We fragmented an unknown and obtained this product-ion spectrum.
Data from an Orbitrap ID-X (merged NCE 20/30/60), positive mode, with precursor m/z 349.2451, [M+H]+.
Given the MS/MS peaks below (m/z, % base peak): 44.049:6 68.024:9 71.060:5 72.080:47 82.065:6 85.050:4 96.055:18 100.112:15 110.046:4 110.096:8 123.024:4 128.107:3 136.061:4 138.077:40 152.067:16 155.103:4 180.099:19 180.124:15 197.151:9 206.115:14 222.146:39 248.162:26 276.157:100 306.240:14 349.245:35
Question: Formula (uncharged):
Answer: C16H28N8O
Question: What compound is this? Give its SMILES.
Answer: CCNc1nc(NC(C)C)nc(N(C#N)C(C)C(=O)N(CC)CC)n1
